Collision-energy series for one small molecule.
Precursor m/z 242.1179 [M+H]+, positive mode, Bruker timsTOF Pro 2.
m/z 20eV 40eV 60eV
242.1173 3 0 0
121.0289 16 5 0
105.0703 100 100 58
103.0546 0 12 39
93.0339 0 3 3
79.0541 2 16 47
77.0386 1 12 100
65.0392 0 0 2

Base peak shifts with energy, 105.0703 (C8H9+) first, then 77.0386 (C6H5+) at the top of the ramp.
What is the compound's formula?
C15H15NO2
Putative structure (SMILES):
Cc1ccc(CNC(=O)c2cccc(O)c2)cc1
